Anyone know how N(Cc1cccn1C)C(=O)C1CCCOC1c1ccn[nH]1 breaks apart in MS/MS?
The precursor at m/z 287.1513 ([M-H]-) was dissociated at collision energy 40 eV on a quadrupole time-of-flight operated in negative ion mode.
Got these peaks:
121.0765 / 1.00 [C7H9N2-], 133.0740 / 0.71, 133.0776 / 0.69 [C8H9N2-]
CCS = 178.1
